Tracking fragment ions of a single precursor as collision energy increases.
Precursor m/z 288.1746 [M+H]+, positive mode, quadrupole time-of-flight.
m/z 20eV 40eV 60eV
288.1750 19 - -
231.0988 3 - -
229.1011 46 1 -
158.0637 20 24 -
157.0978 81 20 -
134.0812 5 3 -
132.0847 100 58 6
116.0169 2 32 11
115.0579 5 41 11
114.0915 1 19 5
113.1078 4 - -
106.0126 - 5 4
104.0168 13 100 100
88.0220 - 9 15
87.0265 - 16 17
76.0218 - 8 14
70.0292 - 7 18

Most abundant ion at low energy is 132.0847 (C6H14NS+); at high energy it is 104.0168 (C3H6NOS+).
FORMULA: C13H25N3O2S
SMILES: CCCNC(=O)CCNC(=O)N1CCSCCC1C
NAME: 3-[(5-methyl-1,4-thiazepane-4-carbonyl)amino]-N-propylpropanamide
